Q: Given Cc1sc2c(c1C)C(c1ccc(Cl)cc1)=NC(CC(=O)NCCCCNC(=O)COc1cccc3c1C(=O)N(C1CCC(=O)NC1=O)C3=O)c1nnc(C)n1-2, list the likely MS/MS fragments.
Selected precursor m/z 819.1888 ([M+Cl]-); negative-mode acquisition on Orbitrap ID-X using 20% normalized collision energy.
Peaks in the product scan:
783.2099 100 C38H36ClN8O7S-
740.2026 4
510.2195 28
427.1235 10
306.1119 35
287.0659 10
273.0503 44
224.1391 6
